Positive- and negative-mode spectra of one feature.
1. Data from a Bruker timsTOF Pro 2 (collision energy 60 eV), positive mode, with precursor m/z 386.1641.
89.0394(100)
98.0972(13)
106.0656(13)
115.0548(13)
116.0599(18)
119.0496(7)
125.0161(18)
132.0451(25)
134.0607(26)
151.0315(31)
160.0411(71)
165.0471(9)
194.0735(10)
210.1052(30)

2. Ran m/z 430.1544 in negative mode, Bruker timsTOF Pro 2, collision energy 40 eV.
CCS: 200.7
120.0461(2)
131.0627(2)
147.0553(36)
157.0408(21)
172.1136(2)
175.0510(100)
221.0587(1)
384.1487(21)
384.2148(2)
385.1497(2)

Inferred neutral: 385.1568 from 386.1641 as [M+H]+, 385.1562 from 430.1544 as [M+HCOO]-
formula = C21H24ClN3O2
fragments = from the [M+H]+ precursor, 210.1052 C12H17ClN+; 160.0411 C9H6NO2+; 151.0315 C9H8Cl+; 134.0607 C8H8NO+; 89.0394 C7H5+
smiles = CC1(c2ccc(Cl)cc2)CCN(C(=O)NCc2cccc(C(N)=O)c2)CC1
name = N-[(3-carbamoylphenyl)methyl]-4-(4-chlorophenyl)-4-methylpiperidine-1-carboxamide
